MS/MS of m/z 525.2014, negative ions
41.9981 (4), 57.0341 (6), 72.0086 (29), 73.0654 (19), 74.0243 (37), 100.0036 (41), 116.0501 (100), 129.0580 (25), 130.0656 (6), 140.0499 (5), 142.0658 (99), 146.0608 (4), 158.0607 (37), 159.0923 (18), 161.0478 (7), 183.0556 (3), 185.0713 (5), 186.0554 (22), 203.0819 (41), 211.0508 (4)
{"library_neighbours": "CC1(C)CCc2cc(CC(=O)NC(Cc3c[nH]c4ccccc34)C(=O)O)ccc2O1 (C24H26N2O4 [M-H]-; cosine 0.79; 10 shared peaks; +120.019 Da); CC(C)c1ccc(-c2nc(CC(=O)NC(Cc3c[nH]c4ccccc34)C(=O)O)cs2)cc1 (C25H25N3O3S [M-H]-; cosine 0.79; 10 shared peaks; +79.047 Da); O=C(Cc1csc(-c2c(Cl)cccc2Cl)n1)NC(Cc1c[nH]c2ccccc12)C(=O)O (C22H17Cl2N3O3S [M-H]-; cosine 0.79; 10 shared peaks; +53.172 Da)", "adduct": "[M-H]-", "candidate_formulas": "C31H33ClF2O3 (+0.1 ppm), C31H30N2O6 (-3.3 ppm), C23H38Cl2F2N4OS (-4.7 ppm), C18H31F5N4O8 (+4.7 ppm); 209 CHNOPSFCl formulas within 5 ppm", "formula": "C31H30N2O6", "name": "Fmoc-D-Trp(Boc)-OH", "smiles": "CC(C)(C)OC(=O)n1cc(CC(NC(=O)OCC2c3ccccc3-c3ccccc32)C(=O)O)c2ccccc21", "instrument": "Orbitrap ID-X", "collision_energy": "NCE 60%"}
